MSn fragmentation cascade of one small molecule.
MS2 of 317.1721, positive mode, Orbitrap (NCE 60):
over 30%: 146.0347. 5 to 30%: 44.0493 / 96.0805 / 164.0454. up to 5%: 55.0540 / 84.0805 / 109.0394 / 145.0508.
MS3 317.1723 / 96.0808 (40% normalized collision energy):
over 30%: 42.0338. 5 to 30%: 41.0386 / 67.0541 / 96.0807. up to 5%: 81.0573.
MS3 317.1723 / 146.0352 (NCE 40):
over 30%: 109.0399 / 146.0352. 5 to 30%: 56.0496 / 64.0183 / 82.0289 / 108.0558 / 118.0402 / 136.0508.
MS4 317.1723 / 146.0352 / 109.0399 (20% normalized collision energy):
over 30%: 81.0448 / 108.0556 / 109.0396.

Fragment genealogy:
C15H21N6O2+, minus C9H11N5O2 gives C6H10N+
C15H21N6O2+, minus C8H17N3O gives C7H4N3O+
adduct: [M+H]+
formula: C15H20N6O2
smiles: CNC(=O)CN1CCC(NC(=O)c2cnn3cccnc23)CC1
